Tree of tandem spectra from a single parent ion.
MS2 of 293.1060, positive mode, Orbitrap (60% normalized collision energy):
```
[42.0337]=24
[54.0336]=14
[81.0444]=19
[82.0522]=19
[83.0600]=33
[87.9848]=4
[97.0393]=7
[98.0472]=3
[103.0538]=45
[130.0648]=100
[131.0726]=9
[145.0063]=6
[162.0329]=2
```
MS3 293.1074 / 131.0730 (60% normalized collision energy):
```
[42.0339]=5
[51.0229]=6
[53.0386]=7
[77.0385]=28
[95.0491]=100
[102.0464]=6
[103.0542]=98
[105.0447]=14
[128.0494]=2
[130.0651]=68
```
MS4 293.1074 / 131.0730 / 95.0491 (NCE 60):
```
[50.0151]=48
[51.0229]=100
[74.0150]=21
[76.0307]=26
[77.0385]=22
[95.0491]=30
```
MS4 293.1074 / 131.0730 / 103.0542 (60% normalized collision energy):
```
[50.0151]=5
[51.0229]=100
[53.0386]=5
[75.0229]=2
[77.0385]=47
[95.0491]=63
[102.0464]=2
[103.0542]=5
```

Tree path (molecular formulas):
C13H17N4O2S+, minus C4H8N3O2S gives C9H9N+, minus CH2N gives C8H7+
Precursor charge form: [M+H]+
What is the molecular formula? C13H16N4O2S
What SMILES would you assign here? Cn1cnc(S(=O)(=O)NC2Cc3ccccc3C2N)c1
Identify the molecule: N-[(1R,2R)-1-amino-2,3-dihydro-1H-inden-2-yl]-1-methyl-1H-imidazole-4-sulfonamide
